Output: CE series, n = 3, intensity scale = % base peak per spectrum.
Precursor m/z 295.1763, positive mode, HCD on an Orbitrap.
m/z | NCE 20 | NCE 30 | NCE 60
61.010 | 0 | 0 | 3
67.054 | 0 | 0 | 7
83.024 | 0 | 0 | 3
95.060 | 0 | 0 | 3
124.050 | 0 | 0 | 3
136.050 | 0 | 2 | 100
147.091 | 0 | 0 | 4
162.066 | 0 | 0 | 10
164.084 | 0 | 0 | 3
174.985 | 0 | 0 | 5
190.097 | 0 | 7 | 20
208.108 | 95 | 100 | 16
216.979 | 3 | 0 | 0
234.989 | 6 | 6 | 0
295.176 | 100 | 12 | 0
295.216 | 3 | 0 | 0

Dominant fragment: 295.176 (C14H23N4O3+) at low energy, 136.050 (C6H6N3O+) at high energy.
Identify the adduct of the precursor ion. [M+H]+. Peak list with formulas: 208.108 C10H14N3O2+; 190.097 C10H12N3O+; 136.050 C6H6N3O+. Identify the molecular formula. C14H22N4O3. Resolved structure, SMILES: Cn1nc(C2CCCOC2)cc1NC(=O)N1CCCCO1.
